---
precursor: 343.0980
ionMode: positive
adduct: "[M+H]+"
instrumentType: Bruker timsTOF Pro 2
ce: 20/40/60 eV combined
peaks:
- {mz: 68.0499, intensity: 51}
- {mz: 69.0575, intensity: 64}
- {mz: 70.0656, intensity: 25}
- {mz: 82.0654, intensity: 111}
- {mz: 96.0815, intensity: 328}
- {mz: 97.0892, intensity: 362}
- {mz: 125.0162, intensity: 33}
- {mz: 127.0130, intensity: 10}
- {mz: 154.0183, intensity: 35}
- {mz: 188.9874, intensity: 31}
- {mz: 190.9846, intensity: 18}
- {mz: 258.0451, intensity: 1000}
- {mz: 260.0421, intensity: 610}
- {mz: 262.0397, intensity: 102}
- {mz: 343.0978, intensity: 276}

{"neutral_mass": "342.0902", "formula": "C16H20Cl2N2O2", "rdbe": "7", "smiles": "O=C(NC1CC1)C1CCCN1CCOc1cc(Cl)ccc1Cl", "name": "N-cyclopropyl-1-[2-(2,5-dichlorophenoxy)ethyl]pyrrolidine-2-carboxamide"}
